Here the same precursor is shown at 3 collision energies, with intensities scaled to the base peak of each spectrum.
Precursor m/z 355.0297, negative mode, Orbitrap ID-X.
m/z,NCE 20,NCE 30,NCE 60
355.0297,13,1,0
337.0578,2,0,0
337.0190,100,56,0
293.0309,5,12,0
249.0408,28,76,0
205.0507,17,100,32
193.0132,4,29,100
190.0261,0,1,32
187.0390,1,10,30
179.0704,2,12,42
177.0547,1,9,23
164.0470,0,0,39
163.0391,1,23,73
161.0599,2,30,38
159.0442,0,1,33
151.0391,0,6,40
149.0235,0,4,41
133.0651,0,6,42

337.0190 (C14H9O10-) dominates at low energy and 193.0132 (C9H5O5-) at high energy.
ADDUCT	[M-H]-
FRAGMENTS	337.0190 C14H9O10-, 293.0309 C13H9O8-, 249.0408 C12H9O6-, 193.0132 C9H5O5-, 190.0261 C10H6O4-, 164.0470 C9H8O3-, 163.0391 C9H7O3-, 151.0391 C8H7O3-
FORMULA	C14H12O11
CLASS	Benzene and substituted derivatives
SMILES	C(C(=O)O)C(C(=O)O)C1c2c(cc(O)c(O)c2O)C(=O)OC1C(=O)O
NAME	(2R)-2-[(3S)-3-carboxy-5,6,7-trihydroxy-1-oxo-3,4-dihydro-1H-2-benzopyran-4-yl]butanedioic acid
